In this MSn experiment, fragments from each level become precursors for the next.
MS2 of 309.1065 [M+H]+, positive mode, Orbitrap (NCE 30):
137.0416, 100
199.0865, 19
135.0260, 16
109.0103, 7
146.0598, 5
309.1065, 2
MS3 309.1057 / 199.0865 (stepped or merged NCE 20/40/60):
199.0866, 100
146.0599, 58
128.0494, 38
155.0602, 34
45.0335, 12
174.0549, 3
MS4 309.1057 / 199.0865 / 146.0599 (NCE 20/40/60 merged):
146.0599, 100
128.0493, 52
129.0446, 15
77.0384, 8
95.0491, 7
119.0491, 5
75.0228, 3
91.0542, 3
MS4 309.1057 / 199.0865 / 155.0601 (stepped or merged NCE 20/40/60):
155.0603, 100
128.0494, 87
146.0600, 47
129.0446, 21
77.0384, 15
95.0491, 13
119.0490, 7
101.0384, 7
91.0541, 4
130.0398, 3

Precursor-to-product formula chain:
C18H17N2OS+, minus C6H6S gives C12H11N2O+, minus C3H3N gives C9H8NO+
C18H17N2OS+, minus C6H6S gives C12H11N2O+, minus C2H4O gives C10H7N2+
Formula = C18H16N2OS
Smiles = c1ccc(SCCNC(=O)c2ccc3ccccc3n2)cc1
Name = N-[2-(Phenylsulfanyl)ethyl]-2-quinolinecarboxamide
